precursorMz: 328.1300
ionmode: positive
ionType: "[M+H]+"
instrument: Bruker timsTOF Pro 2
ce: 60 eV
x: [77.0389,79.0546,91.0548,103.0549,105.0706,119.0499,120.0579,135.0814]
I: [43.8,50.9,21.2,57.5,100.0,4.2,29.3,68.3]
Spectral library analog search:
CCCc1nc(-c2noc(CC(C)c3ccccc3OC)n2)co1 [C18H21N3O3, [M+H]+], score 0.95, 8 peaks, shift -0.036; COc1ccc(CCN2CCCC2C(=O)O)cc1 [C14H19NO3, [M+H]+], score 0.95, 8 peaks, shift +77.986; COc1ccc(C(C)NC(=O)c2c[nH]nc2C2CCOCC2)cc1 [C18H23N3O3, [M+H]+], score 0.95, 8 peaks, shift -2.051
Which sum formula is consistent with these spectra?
C17H17N3O4
What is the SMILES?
COc1ccc(C(C)C(=O)NCc2noc(-c3ccco3)n2)cc1
What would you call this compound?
N-{[5-(furan-2-yl)-1,2,4-oxadiazol-3-yl]methyl}-2-(4-methoxyphenyl)propanamide
